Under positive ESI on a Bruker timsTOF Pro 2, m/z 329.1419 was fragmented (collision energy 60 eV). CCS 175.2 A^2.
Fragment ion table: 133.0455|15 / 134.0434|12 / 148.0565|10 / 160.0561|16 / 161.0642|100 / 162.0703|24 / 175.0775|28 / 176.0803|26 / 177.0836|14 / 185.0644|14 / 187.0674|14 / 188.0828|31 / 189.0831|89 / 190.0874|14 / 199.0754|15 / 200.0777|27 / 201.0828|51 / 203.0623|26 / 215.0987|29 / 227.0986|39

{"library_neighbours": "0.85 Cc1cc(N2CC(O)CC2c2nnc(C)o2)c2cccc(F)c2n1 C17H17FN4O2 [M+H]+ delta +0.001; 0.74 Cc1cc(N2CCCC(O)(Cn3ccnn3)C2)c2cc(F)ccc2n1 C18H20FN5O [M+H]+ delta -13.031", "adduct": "[M+H]+", "formula": "C17H17FN4O2", "smiles": "Fc1ccc2nc(C)cc(N3CC(O)CC3c3nnc(C)o3)c2c1"}
